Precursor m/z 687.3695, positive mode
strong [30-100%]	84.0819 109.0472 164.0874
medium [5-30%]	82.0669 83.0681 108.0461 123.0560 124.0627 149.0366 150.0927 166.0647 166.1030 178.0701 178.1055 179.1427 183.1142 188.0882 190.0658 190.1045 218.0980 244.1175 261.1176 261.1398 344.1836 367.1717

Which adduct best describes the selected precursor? [2M+H]+. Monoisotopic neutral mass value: 343.1808. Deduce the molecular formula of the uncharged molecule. C18H22FN5O. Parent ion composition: C36H45F2N10O2+. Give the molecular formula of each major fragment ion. 190.0658 C11H9FNO+; 166.1030 C10H13FN+; 164.0874 C10H11FN+; 84.0819 C5H10N+; 82.0669 C5H8N+. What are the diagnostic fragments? 84.0819 = tetrahydropyridinium (piperidine type). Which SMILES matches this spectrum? O=C(c1cn(C2CCNCC2)nn1)N(Cc1ccccc1F)C1CC1. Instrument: Bruker timsTOF Pro 2. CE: 60 eV. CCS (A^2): 266.6.
